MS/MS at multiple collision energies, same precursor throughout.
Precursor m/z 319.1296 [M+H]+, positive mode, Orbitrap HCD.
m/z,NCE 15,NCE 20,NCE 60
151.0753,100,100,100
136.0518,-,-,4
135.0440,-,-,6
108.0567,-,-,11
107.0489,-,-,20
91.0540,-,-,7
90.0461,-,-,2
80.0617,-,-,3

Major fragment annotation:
151.0753 C9H11O2+; 108.0567 C7H8O+; 107.0489 C7H7O+
Chemical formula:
C16H18N2O5
Top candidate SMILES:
COc1ccc(CNC(=O)c2cc(=O)c(OC)c[nH]2)cc1OC
